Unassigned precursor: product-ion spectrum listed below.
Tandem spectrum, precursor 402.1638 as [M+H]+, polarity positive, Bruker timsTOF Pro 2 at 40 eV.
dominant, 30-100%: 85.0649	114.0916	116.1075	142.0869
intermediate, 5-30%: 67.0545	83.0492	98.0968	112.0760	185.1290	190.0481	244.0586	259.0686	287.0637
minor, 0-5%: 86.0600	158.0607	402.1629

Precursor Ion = C18H23F3N3O4+
Formula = C18H22F3N3O4
Rdbe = 8
Groups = lactam, urea, benzene ring, trifluoromethyl
Smiles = O1CCCC(N(C)C(=O)NC2CCN(c3cccc(OC(F)(F)F)c3)C2=O)C1
